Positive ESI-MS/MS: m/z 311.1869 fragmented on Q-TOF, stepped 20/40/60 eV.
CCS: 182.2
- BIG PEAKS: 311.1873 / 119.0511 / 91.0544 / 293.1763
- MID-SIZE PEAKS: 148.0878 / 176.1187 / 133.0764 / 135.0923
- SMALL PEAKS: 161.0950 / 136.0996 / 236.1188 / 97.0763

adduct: [M+H]+
precursor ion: C18H23N4O+
fragments: 293.1763 C18H21N4+; 119.0511 C8H7O+; 91.0544 C7H7+
formula: C18H22N4O
rdbe: 10
smiles: Cc1cccc(C(=O)Nc2ccc(N3CCN(C)CC3)cn2)c1
